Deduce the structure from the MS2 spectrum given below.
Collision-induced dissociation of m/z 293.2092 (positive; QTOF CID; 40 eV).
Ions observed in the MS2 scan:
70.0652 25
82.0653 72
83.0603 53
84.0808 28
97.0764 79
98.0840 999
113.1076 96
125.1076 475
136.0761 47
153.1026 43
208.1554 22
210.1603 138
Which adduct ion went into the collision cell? [M+H]+. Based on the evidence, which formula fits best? C14H24N6O. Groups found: amide, tertiary amine, piperazine. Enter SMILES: CC(C(=O)NC1CC1)N1CCN(Cc2ncnn2C)CC1.
